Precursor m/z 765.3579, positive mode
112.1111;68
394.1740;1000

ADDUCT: [2M+Na]+
FORMULA: C20H25N3O4
NAME: 5-(2,3-dihydro-1,4-benzodioxin-6-yl)-N-[(1-ethylpyrrolidin-2-yl)methyl]-N-methyl-1,3-oxazole-4-carboxamide
SMILES: CN(CC1CCCN1CC)C(=O)c1ncoc1-c1ccc2c(c1)OCCO2
INSTRUMENT: Bruker timsTOF Pro 2
COLLISION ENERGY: 60 eV
CCS: 277.0
